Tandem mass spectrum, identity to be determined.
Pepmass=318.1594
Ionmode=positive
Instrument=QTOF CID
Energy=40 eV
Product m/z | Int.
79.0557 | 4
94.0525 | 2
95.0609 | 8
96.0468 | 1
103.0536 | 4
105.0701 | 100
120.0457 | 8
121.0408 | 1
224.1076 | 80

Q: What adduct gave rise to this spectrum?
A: [M+H]+
Q: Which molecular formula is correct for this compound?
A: C20H19N3O
Q: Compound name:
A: 4-{[(2-methylphenyl)methyl]amino}-N-(pyridin-3-yl)benzamide
Q: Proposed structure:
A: Cc1ccccc1CNc1ccc(C(=O)Nc2cccnc2)cc1
